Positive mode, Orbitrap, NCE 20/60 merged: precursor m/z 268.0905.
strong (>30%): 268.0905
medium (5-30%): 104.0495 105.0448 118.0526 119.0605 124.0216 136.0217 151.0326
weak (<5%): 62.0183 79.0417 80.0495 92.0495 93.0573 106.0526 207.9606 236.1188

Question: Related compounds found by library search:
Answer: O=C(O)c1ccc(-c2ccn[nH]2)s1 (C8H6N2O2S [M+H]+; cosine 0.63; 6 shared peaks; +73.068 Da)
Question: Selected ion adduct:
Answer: [M+H]+
Question: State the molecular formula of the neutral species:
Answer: C15H13N3S
Question: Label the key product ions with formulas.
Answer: 104.0495 C7H6N+; 80.0495 C5H6N+
Question: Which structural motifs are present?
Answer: aniline nitrogen; benzene ring; pyridine; thiazole
Question: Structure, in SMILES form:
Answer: Cc1cccc(Nc2nc(-c3ccncc3)cs2)c1
